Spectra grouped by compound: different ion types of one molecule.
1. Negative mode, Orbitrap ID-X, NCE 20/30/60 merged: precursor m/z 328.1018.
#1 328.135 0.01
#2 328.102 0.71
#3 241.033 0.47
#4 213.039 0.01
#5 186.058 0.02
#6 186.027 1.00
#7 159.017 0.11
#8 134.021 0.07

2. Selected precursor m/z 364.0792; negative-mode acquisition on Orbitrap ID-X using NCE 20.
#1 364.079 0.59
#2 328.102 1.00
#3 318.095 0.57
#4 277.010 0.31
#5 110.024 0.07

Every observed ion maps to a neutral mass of 329.1091 from 328.1018 as [M-H]-, 329.1098 from 364.0792 as [M+Cl]-.
1. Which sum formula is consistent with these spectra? C13H14F3N5O2
2. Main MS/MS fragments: from the [M-H]- precursor, 186.027 C7H3F3N3-
3. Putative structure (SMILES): O=C(NCc1nnc2cc(C(F)(F)F)ccn12)N1CCOCC1
